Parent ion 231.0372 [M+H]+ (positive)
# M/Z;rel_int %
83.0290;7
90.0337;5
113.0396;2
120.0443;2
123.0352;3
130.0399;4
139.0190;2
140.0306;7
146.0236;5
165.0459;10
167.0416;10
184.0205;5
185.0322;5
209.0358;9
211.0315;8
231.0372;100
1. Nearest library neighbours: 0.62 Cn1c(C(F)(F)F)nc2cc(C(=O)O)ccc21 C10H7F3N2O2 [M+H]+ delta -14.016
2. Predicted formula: C9H5F3N2O2
3. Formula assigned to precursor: C9H6F3N2O2+
4. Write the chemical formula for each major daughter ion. 211.0315 C9H5F2N2O2+; 167.0416 C8H5F2N2+; 165.0459 C8H6FN2O+
5. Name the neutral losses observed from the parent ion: FH (hydrogen fluoride) to 211.0315
6. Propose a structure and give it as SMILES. O=C(O)c1ccc2nc(C(F)(F)F)[nH]c2c1
7. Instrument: Orbitrap ID-X
8. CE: merged NCE 20/45/60
